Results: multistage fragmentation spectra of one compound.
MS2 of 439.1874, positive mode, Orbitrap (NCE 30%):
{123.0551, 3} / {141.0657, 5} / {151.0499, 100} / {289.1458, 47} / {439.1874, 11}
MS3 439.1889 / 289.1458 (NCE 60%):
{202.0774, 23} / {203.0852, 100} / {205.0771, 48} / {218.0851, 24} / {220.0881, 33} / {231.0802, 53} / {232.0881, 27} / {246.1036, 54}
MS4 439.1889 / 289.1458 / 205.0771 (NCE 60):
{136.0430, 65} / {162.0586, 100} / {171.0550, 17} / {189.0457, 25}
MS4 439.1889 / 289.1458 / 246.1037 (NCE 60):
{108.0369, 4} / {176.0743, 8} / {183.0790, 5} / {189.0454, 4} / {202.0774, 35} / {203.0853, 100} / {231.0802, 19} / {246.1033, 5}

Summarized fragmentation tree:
C22H24FN6O3+, minus C7H6N2O2 gives C15H18FN4O+, minus C4H8N2 gives C11H10FN2O+
C22H24FN6O3+, minus C7H6N2O2 gives C15H18FN4O+, minus C2H5N gives C13H13FN3O+
Question: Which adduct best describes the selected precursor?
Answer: [M+H]+
Question: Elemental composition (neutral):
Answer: C22H23FN6O3
Question: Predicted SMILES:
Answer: COc1ccc(-c2ncnc(N3CCN(C(=O)Cn4cnc(C)cc4=O)CC3)c2F)cc1
